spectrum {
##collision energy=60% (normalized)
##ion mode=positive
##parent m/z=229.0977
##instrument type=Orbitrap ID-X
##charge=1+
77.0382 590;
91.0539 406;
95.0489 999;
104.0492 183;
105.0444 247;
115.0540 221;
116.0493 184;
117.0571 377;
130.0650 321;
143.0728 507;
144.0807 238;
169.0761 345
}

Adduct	[M+H]+
Precursor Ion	C13H13N2O2+
Formula	C13H12N2O2
Groups	carboxylic acid; benzene ring; pyrazole
Smiles	c1ccccc1-n1ncc(C(=O)O)c1C1CC1
